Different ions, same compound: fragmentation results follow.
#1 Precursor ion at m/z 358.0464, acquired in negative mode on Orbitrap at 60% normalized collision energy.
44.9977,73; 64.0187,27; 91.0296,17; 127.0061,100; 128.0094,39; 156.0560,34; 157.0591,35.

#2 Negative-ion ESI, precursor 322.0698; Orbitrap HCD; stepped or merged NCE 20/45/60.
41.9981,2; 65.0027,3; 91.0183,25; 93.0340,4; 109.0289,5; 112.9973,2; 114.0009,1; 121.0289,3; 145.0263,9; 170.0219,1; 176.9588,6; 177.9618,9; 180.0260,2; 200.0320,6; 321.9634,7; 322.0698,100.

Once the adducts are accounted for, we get 323.0770 from 358.0464 as [M+Cl]-, 323.0771 from 322.0698 as [M-H]-.
Assigned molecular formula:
C16H12F3NO3
Major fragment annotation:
from the [M+Cl]- precursor, 127.0061 C8HNO-, 44.9977 CHO2-
Connectivity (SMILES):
O=C(NCc1cccc(C(F)(F)F)c1)c1ccc2c(c1)OCO2
Identify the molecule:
N-[3-(trifluoromethyl)benzyl]-1,3-benzodioxole-5-carboxamide
